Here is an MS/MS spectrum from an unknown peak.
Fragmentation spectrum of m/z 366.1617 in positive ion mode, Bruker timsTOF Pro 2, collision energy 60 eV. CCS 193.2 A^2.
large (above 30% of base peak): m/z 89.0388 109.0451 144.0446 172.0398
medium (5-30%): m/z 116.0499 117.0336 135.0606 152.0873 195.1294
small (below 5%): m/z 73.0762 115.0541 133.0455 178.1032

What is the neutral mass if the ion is [M+H]+? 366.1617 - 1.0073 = 365.1544 Da.
Within 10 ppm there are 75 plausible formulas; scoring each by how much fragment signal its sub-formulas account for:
C21H20FN3O2 +1.3 ppm, 100%
C18H21F2N3O3 -1.8 ppm, 100%
C19H25FNO3P -3.2 ppm, 99%
Both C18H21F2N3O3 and C21H20FN3O2 rationalize the MS/MS pattern to the same extent, and the correct formula is C21H20FN3O2 (+1.3 ppm, RDBE 13).
Product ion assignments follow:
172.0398 C10H6NO2+, loss of C11H15FN2
152.0873 C9H11FN+, loss of C12H10N2O2
144.0446 C9H6NO+, loss of C12H15FN2O
135.0606 C9H8F+, loss of C12H13N3O2
116.0499 C8H6N+, loss of C13H15FN2O2
109.0451 C7H6F+, loss of C14H15N3O2; fluorobenzyl
89.0388 C7H5+, loss of C14H16FN3O2
Match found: C21H20FN3O2 / O=C(c1c[nH]c(=O)c2ccccc12)N1CCNC(Cc2ccc(F)cc2)C1
